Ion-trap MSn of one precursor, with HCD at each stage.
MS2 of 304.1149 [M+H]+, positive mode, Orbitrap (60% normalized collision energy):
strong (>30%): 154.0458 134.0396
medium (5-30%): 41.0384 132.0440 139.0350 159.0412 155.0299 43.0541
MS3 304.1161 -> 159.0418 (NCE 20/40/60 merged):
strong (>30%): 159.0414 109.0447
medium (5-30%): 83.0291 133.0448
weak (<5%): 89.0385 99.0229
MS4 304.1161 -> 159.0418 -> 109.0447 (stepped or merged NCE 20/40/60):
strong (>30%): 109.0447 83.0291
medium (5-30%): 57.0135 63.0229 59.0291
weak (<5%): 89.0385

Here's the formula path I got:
C14H17F3NO3+ -(C6H11NO3)-> C8H6F3+ -(CF2)-> C7H6F+
Formula: C14H16F3NO3
Smiles: COC(C(=O)NC1CC(O)C1)c1ccccc1C(F)(F)F
